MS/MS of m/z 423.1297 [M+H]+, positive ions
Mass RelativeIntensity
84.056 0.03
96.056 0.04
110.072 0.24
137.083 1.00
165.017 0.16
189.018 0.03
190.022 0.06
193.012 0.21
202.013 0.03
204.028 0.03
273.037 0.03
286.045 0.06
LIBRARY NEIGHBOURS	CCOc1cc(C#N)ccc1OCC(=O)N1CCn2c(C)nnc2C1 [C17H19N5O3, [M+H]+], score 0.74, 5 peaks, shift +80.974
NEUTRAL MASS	422.1213
FORMULA	C22H19FN4O2S
PRECURSOR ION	C22H20FN4O2S+
SMILES	Cc1nnc2n1CCN(C(=O)c1sc3cccc(F)c3c1COc1ccccc1)C2
NAME	7-[4-fluoro-3-(phenoxymethyl)-1-benzothiophene-2-carbonyl]-3-methyl-5H,6H,7H,8H-[1,2,4]triazolo[4,3-a]pyrazine
INSTRUMENT	Bruker timsTOF Pro 2
COLLISION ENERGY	60 eV
CCS	191.5
